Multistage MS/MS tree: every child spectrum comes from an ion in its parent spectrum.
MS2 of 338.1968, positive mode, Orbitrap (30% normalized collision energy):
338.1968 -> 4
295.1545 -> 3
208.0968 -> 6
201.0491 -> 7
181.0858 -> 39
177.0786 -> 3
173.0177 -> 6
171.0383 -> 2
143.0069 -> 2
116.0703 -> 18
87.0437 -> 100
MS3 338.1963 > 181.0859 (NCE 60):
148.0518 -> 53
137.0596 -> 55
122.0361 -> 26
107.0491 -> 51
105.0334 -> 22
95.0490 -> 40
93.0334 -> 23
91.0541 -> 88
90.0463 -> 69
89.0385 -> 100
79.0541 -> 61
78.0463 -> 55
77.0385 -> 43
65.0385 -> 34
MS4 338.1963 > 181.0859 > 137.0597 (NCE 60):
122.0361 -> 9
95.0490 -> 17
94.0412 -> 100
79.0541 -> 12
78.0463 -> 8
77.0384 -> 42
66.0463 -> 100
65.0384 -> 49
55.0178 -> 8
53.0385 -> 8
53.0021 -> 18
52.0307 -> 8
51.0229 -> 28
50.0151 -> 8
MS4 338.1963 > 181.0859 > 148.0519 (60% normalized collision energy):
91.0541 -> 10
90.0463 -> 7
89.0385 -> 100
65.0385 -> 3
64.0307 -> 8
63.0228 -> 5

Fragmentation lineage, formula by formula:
C18H28NO5+ -(C8H15NO2)-> C10H13O3+ -(C2H4O)-> C8H9O2+
C18H28NO5+ -(C8H15NO2)-> C10H13O3+ -(CH5O)-> C9H8O2+
What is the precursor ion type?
[M+H]+
Proposed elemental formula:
C18H27NO5
Translate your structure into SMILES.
COc1cc(C2NCCC3(OCCO3)C2(C)C)cc(OC)c1OC
